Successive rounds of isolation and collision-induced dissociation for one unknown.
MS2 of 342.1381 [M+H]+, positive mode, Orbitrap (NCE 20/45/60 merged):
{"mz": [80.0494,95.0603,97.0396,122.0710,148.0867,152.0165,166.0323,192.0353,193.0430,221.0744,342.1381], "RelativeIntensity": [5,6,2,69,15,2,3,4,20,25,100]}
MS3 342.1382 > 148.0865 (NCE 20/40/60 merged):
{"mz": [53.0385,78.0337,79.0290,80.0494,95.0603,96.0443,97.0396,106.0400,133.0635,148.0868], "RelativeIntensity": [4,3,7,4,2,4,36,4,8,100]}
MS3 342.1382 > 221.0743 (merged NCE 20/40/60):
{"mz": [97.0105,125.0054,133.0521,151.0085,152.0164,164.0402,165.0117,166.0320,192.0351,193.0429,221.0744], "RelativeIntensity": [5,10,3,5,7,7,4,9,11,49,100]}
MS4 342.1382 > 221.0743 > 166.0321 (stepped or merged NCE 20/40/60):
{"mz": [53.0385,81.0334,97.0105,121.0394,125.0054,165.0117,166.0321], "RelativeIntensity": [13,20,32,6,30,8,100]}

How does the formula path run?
C17H20N5OS+ -(C9H10N2OS)-> C8H10N3+
C17H20N5OS+ -(C6H7N3)-> C11H13N2OS+ -(C3H5N)-> C8H8NOS+
MolecularFormula: C17H19N5OS
What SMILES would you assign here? CCOc1ccc2nc(N3CCN(c4ncccn4)CC3)sc2c1
